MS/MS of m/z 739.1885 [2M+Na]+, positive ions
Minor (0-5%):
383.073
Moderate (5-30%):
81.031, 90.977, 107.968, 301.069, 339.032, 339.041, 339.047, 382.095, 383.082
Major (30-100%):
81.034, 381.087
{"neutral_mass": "358.0987", "formula": "C18H18N2O4S", "smiles": "COC(=O)c1ccc2c(=O)n(Cc3ccco3)c(SC(C)C)nc2c1", "instrument": "Bruker timsTOF Pro 2", "collision_energy": "60 eV", "ccs": "248.5"}
